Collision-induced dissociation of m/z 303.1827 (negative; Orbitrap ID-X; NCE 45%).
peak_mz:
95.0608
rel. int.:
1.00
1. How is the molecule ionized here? [M-H]-
2. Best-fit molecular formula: C16H24N4O2
3. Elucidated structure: CCc1cc(=O)n(CC(=O)NCCC2=CCCCC2)c(N)n1
